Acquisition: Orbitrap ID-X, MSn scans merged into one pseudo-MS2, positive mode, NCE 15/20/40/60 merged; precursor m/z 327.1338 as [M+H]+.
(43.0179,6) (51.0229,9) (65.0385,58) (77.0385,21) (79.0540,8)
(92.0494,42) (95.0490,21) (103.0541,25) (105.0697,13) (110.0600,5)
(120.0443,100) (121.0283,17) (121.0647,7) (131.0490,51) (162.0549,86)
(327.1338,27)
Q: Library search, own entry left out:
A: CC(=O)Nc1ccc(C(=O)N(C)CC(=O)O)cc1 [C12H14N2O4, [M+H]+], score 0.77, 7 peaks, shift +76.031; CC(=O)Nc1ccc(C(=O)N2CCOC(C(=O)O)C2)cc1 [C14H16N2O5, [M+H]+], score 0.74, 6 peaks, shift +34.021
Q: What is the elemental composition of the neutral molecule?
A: C18H18N2O4
Q: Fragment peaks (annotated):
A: 162.0549 C9H8NO2+; 131.0490 C9H7O+; 120.0443 C7H6NO+
Q: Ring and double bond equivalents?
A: 11
Q: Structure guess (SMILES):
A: CC(=O)Nc1ccc(C(=O)NCCc2ccc(C(=O)O)cc2)cc1
